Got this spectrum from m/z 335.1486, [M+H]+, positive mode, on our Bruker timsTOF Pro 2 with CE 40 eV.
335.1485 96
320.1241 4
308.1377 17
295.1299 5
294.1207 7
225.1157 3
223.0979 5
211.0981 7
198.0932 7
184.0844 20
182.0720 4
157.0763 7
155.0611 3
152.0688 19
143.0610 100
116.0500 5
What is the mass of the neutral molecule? 334.1405. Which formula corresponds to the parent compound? C17H17F3N4. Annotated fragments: 320.1241 C16H15F3N4+, 225.1157 C13H13N4+, 223.0979 C13H11N4+, 211.0981 C12H11N4+, 182.0720 C11H8N3+, 152.0688 C6H9F3N+. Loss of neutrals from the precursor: CH3 (a methyl radical) to 320.1241. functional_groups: benzene ring, piperidine, pyrazole, pyrimidine, trifluoromethyl. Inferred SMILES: Cc1cc2nc(N3CCCC(C(F)(F)F)C3)c3ccccc3n2n1.
